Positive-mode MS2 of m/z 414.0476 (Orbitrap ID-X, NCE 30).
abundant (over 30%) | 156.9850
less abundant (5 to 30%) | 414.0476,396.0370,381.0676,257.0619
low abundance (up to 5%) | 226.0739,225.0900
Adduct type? [M+H]+. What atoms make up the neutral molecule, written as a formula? C20H13ClFN3O2S. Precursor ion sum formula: C20H14ClFN3O2S+. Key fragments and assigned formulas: 396.0370 C20H12ClFN3OS+; 381.0676 C20H13ClFN3O2+; 156.9850 C7H3ClFO+. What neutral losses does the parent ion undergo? H2O (water) to 396.0370. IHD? 15. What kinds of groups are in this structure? amide, lactam, benzene ring, pyridine, aryl fluoride, aryl chloride. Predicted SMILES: CN1C(=O)c2cccnc2Sc2cc(NC(=O)c3c(F)cccc3Cl)ccc21.
